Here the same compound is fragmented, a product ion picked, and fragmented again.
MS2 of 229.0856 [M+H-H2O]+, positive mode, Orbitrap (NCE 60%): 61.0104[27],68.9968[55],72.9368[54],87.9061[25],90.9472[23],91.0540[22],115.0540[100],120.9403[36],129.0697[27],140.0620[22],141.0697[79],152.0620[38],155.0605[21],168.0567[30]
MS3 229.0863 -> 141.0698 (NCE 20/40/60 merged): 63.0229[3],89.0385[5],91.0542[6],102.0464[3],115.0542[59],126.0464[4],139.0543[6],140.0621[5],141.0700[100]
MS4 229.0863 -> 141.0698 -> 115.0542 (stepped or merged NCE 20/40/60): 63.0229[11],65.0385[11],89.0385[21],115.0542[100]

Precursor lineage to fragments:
C14H13O3+ -(C3H4O3)-> C11H9+ -(C2H2)-> C9H7+
Q: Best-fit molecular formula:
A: C14H14O4
Q: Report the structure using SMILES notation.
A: COC1=CC(=O)OC(C=Cc2ccccc2)C1O
